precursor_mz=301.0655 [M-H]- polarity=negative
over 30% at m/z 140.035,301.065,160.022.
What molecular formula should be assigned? C15H14N2O3S. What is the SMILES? O=C(NC1CC(C(=O)O)C1)c1cnc(-c2ccccc2)s1. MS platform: Bruker timsTOF Pro 2. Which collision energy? 20 eV. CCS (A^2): 175.9.
